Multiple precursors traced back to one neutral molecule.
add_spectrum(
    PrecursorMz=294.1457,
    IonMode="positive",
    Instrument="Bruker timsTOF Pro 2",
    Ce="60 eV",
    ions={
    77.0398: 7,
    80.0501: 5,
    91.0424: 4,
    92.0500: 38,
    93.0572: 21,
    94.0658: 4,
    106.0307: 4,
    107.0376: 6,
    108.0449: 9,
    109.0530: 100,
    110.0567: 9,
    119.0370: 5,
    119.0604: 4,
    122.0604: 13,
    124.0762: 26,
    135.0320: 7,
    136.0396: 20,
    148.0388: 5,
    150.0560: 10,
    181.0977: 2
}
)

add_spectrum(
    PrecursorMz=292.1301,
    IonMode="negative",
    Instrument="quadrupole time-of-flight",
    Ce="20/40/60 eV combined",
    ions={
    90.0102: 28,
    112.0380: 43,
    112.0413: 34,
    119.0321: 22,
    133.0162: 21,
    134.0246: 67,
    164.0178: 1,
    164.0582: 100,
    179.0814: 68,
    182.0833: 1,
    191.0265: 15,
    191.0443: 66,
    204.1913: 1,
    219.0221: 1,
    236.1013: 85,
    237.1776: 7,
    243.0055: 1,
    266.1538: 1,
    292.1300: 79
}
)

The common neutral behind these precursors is 293.1384 from 294.1457 as [M+H]+, 293.1374 from 292.1301 as [M-H]-.
Elemental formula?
C14H19N3O4
MS2 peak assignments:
from the [M+H]+ precursor, 150.0560 C8H8NO2+, 124.0762 C7H10NO+, 122.0604 C7H8NO+, 93.0572 C6H7N+, 92.0500 C6H6N+
Structural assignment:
CCC(=O)NCC(=O)Nc1cc(C(=O)NC)ccc1OC
